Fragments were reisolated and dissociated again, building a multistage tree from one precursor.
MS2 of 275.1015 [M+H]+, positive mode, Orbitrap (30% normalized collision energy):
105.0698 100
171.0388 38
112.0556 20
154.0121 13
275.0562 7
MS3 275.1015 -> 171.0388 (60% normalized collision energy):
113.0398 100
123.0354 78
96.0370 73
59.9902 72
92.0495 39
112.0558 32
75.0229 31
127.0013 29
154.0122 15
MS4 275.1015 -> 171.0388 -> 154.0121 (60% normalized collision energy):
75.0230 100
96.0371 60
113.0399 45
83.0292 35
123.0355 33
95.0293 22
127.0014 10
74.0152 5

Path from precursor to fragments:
C15H16FN2S+ -(C8H8)-> C7H8FN2S+ -(H3N)-> C7H5FNS+
Which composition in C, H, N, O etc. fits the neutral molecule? C15H15FN2S
Candidate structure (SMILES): CC(NC(=S)Nc1ccc(F)cc1)c1ccccc1
